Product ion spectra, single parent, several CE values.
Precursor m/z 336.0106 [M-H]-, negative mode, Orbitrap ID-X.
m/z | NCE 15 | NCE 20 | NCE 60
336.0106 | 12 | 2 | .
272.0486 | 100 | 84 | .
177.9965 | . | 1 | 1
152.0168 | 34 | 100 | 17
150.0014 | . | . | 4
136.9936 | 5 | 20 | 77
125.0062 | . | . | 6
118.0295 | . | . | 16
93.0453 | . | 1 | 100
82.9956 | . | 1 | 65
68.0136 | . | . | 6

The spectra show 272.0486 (C13H10N3O2S-) as the strongest signal at low energy, with 93.0453 (C5H5N2-) taking its place at high energy.
1. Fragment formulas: 272.0486 C13H10N3O2S-, 152.0168 C7H6NOS-, 136.9936 C6H3NOS-, 93.0453 C5H5N2-, 82.9956 C4H3S-
2. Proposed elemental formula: C13H11N3O4S2
3. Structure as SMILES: CN1C(C(=O)Nc2ccccn2)=C(O)c2sccc2S1(=O)=O
4. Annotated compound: tenoxicam
